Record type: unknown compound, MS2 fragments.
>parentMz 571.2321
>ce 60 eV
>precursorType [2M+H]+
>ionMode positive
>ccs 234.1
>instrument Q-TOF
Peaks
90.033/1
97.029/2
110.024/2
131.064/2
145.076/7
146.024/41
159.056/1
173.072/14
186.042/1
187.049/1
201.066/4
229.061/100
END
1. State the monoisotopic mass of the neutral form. 285.1113
2. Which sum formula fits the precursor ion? C30H31N6O6+
3. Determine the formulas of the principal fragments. 229.061 C12H9N2O3+; 173.072 C10H9N2O+; 146.024 C8H4NO2+
4. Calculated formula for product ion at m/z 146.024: C8H4NO2+
5. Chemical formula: C15H15N3O3
6. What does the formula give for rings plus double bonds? 10
7. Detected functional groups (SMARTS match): amide, benzene ring
8. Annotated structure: Cc1cc(C(=O)Nc2cccc(C(=O)NC3CC3)c2)no1
